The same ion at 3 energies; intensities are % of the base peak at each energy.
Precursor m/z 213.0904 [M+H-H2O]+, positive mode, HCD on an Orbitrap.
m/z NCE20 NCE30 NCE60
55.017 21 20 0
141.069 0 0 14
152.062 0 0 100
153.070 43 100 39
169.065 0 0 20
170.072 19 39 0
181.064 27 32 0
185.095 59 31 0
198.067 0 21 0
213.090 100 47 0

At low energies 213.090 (C14H13O2+) dominates the spectrum; 152.062 (C12H8+) does so at high energies.
FRAGMENTS: 198.067 C13H10O2+, 185.095 C13H13O+, 181.064 C13H9O+, 170.072 C12H10O+, 169.065 C12H9O+, 153.070 C12H9+, 152.062 C12H8+, 141.069 C11H9+
FORMULA: C14H14O3
NAME: Kawain
SMILES: c1(C=CC2CC(OC)=CC(=O)O2)ccccc1
